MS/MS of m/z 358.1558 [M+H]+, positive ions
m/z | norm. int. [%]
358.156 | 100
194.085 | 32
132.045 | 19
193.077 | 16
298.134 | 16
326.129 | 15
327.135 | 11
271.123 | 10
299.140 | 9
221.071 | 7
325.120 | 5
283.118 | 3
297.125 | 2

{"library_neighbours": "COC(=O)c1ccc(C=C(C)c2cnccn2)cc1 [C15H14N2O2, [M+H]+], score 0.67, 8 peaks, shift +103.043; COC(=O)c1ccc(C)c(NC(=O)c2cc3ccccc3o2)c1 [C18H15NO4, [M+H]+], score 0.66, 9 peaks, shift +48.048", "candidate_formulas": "C22H19N3O2 (+2.2 ppm), C21H24ClNO2 (-2.9 ppm), C19H23ClF3N (+4.0 ppm), C14H24ClN7S (-4.8 ppm), C10H25FN7O2PS (-7.5 ppm); 69 CHNOPSFCl formulas within 10 ppm", "formula": "C22H19N3O2", "fragments": "194.085 C13H10N2+; 193.077 C13H9N2+; 132.045 C8H6NO+", "groups": "amide; methoxy; benzene ring; imidazole", "smiles": "COCc1cccc(NC(=O)c2ccc(-n3cnc4ccccc43)cc2)c1", "instrument": "Bruker timsTOF Pro 2", "collision_energy": "20/40/60 eV combined", "ccs": "198.2"}
